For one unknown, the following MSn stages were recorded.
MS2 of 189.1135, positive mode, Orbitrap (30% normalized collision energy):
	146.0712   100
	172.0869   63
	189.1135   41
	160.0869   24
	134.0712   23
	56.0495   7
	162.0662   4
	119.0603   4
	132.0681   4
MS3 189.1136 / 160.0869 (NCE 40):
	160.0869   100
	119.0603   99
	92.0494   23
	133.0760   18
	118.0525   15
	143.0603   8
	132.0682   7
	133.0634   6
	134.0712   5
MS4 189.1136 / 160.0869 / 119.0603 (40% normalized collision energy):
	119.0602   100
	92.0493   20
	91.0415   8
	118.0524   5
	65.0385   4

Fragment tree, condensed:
C10H13N4+, minus CH3N gives C9H10N3+, minus C2H3N gives C7H7N2+
{"adduct": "[M+H]+", "formula": "C10H12N4", "smiles": "NC1CN(c2nc3ccccc3[nH]2)C1"}
